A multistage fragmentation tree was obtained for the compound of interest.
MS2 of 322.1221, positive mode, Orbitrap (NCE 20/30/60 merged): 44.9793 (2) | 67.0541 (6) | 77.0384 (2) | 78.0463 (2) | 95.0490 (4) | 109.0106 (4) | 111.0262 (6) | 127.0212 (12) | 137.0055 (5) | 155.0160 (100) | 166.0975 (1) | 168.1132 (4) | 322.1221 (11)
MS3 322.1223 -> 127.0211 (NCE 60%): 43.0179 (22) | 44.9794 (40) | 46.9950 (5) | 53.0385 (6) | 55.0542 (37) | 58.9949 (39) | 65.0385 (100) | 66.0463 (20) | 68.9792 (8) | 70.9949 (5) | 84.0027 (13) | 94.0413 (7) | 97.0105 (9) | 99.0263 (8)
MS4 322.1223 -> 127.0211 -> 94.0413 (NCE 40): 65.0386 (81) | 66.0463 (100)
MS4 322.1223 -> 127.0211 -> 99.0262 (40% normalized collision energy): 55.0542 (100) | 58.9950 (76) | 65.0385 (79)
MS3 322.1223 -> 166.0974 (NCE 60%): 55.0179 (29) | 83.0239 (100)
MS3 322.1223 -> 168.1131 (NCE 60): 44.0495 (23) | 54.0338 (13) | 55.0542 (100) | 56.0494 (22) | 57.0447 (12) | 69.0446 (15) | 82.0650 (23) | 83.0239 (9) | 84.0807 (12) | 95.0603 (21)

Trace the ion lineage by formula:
C15H20N3O3S+ -(C9H13N3O2)-> C6H7OS+ -(HS)-> C6H6O+
C15H20N3O3S+ -(C9H13N3O2)-> C6H7OS+ -(CO)-> C5H7S+
C15H20N3O3S+ -(C7H8O2S)-> C8H12N3O+
C15H20N3O3S+ -(C7H6O2S)-> C8H14N3O+
Which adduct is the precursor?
[M+H]+
What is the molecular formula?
C15H19N3O3S
What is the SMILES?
Cc1noc(C2CCCN(Cc3cc(C(=O)O)sc3C)C2)n1
